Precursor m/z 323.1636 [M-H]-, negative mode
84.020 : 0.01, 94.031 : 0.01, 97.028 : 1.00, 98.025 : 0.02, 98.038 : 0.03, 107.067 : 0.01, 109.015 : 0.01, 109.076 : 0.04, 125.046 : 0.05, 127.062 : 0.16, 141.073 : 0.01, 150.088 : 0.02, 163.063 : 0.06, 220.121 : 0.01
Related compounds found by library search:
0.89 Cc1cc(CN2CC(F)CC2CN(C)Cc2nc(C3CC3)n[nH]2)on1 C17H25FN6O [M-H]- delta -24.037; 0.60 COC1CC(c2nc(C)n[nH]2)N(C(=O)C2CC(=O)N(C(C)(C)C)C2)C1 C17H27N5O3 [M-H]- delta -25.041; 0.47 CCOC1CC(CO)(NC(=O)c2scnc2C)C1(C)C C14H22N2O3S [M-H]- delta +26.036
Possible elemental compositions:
C14H21FN6O2 (-0.4 ppm), C16H24F4O2 (-1.1 ppm), C17H28N2S2 (+4.6 ppm), C9H24N8O3S (+5.1 ppm), C14H26F2N2O2S (+7.9 ppm); 34 CHNOPSFCl formulas within 10 ppm
Molecular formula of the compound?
C14H21FN6O2
Write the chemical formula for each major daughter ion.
163.063 C7H7N4O-; 127.062 C4H7N4O-; 125.046 C4H5N4O-; 109.076 C6H9N2-
Translate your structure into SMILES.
Cc1cc(CN2CC(F)CC2CN(C)Cc2nc(=O)[nH][nH]2)on1
MS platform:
Bruker timsTOF Pro 2
Energy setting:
60 eV
CCS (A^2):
172.4
